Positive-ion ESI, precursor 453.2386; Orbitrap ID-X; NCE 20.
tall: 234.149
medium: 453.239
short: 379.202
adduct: [M+H]+
formula: C26H32N2O5
smiles: CCOC(=O)C(CCc1ccccc1)NC(C)C(=O)N(CC(=O)O)C1Cc2ccccc2C1
name: Delapril
